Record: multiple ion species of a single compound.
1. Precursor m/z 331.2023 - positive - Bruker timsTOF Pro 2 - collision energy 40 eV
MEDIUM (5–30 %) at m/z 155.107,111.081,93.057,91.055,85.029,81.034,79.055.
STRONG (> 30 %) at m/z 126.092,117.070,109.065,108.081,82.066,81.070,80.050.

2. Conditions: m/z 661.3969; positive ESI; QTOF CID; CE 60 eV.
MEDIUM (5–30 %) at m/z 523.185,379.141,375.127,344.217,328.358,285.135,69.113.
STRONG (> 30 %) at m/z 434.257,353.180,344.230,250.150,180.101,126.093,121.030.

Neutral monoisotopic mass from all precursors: 330.1950 from 331.2023 as [M+H]+, 330.1948 from 661.3969 as [2M+H]+.
What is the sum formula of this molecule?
C19H26N2O3
What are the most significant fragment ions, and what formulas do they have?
from the [2M+H]+ precursor, 180.101 C10H14NO2+; 126.093 C7H12NO+; 121.030 C7H5O2+
Proposed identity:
1-(2,3-dihydro-1H-inden-2-yl)-3-{3-ethoxy-5-oxaspiro[3.4]octan-1-yl}urea
Putative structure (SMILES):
CCOC1CC(NC(=O)NC2Cc3ccccc3C2)C12CCCO2
